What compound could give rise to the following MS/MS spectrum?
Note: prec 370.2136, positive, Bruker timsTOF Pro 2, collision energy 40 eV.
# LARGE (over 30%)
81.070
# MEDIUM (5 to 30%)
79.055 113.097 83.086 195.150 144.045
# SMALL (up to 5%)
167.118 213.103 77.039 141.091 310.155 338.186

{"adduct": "[M+H]+", "precursor_ion": "C21H28N3O3+", "formula": "C21H27N3O3", "rdbe": "10", "groups": "amide, methoxy, benzene ring, indole, piperazine", "name": "2-{4-[1-(2-methoxyethyl)cyclobutanecarbonyl]piperazine-1-carbonyl}-1H-indole", "smiles": "COCCC1(C(=O)N2CCN(C(=O)c3cc4ccccc4[nH]3)CC2)CCC1"}
